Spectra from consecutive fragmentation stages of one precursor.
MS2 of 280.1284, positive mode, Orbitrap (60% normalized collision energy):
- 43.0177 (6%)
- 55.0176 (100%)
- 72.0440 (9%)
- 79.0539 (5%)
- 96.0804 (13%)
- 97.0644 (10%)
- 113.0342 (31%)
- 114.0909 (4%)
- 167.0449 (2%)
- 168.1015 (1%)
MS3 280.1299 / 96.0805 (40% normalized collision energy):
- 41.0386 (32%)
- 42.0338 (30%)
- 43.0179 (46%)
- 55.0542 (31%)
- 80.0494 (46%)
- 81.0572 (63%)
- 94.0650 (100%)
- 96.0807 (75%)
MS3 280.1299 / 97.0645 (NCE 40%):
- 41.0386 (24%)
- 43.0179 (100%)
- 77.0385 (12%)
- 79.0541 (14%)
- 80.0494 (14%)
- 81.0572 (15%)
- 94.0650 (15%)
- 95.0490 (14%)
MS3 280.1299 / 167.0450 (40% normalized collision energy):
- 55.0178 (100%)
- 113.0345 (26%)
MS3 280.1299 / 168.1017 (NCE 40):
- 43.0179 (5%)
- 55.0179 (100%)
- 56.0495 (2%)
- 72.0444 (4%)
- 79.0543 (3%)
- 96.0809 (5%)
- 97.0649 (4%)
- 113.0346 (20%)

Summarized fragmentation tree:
C13H18N3O4+, minus C7H8N2O4 gives C6H10N+
C13H18N3O4+, minus C7H9N3O3 gives C6H9O+
C13H18N3O4+, minus C6H11NO gives C7H7N2O3+
C13H18N3O4+, minus C4H4N2O2 gives C9H14NO2+
{"adduct": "[M+H]+", "formula": "C13H17N3O4", "smiles": "O=C(CCn1[nH]c(=O)ccc1=O)N1CCC2CC2(O)C1"}
